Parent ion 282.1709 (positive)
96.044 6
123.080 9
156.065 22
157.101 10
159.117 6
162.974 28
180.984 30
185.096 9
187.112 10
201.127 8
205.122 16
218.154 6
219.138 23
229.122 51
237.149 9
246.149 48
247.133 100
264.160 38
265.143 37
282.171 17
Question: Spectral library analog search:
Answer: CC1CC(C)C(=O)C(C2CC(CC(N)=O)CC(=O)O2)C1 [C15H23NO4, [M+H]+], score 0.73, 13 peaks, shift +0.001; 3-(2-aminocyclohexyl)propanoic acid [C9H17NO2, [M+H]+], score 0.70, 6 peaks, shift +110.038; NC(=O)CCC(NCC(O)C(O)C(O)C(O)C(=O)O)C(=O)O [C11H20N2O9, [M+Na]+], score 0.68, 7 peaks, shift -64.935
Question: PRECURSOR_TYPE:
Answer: [M+H]+
Question: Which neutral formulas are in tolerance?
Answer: C12H24FNO5 (-0.8 ppm), C8H23N7O2S (+0.8 ppm), C16H19N5 (-1.5 ppm), C15H23NO4 (+3.3 ppm), C13H25F2NOS (+4.0 ppm); 6 CHNOPSFCl formulas within 5 ppm
Question: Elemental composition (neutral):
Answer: C15H23NO4
Question: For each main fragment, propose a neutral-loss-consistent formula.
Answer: 265.143 C15H21O4+; 264.160 C15H22NO3+; 247.133 C15H19O3+; 246.149 C15H20NO2+; 229.122 C15H17O2+
Question: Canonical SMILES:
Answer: CC1CC(=CCC(CC(N)=O)CC(=O)O)C(=O)C(C)C1
Question: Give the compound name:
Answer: Secocycloheximide A
Question: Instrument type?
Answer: Orbitrap ID-X
Question: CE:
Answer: NCE 20
